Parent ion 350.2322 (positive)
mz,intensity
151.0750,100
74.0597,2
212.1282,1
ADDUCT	[M+H]+
FORMULA	C20H31NO4
SMILES	COc1ccc(OC)c(CN(CCO)C(=O)CC2CCCCCC2)c1
INSTRUMENT	Orbitrap ID-X
COLLISION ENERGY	NCE 20
